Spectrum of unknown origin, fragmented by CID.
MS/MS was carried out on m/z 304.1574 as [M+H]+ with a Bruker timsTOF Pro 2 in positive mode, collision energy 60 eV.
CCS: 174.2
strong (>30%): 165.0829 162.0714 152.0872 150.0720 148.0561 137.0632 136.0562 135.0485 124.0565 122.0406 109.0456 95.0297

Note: [M+H]+ assumed; M = 304.1574 - 1.0073 = 303.1501 Da.
For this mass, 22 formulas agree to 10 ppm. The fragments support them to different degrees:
C12H19F2N5O2 -1.8 ppm, 90%
C15H18FN5O +1.9 ppm, 100%
C13H23FN3O2P -3.5 ppm, 90%
C12H22FN5OS -9.2 ppm, 90%
C15H18FN5O (+1.9 ppm, RDBE 9) gives the best fit to the product ions.
Fragments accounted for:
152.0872 C9H11FN+, loss of C6H8N4O
150.0720 C9H9FN+, loss of C6H10N4O
148.0561 C9H7FN+, loss of C6H12N4O
136.0562 C8H7FN+, loss of C7H12N4O
135.0485 C8H6FN+, loss of C7H13N4O
124.0565 C7H7FN+, loss of C8H12N4O
122.0406 C7H5FN+, loss of C8H14N4O
109.0456 C7H6F+, loss of C8H13N5O; fluorobenzyl
95.0297 C6H4F+, loss of C9H15N5O
Suggested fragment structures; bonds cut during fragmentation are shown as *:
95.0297 *c1cccc(F)c1
Which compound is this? 4-(3-fluorophenyl)-2-methyl-1-(1-methyl-1H-1,2,3-triazole-5-carbonyl)piperazine, C15H18FN5O, SMILES CC1CN(c2cccc(F)c2)CCN1C(=O)c1cnnn1C.
WARNING: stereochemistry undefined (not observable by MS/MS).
